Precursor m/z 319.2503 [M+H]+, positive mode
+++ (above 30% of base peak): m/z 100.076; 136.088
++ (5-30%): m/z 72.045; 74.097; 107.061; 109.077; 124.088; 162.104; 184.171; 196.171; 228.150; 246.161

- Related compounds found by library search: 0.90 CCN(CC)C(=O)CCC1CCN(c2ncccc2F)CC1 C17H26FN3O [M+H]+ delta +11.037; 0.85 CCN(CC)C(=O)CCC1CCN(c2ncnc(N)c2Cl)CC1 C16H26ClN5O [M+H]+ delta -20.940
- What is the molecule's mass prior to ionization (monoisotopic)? 318.2420
- Which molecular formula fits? C18H30N4O
- Annotated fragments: 246.161 C14H20N3O+, 136.088 C7H10N3+, 100.076 C5H10NO+
- Inferred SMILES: CCN(CC)C(=O)CCC1CCN(c2nc(C)cnc2C)CC1
- Instrument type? Bruker timsTOF Pro 2
- CE: 40 eV
- Collision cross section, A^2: 175.1
